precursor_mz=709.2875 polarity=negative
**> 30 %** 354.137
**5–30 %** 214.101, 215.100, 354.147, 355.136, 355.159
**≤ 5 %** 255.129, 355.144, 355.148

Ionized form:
[2M-H]-
What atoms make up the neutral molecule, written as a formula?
C18H21N5OS
What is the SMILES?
CN(Cc1nccs1)C1CC12CCN(C(=O)c1c[nH]c(C#N)c1)CC2
Which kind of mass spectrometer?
Bruker timsTOF Pro 2
Which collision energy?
stepped 20/40/60 eV
